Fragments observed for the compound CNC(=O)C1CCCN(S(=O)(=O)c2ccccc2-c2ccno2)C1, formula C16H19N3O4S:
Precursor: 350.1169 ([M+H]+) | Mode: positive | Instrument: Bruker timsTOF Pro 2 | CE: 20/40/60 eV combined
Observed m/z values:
291.081 (100, C14H15N2O3S+), 350.118 (68, C16H20N3O4S+), 208.007 (21, C9H6NO3S+), 89.040 (18), 153.002 (18, C7H5O2S+), 319.076 (17, C15H15N2O4S+), 237.034 (15, C10H9N2O3S+), 116.051 (13, C8H6N+), 84.082 (8, C5H10N+), 332.107 (6, C16H18N3O3S+), 249.034 (6, C11H9N2O3S+), 144.045 (5, C9H6NO+)
CCS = 171.8
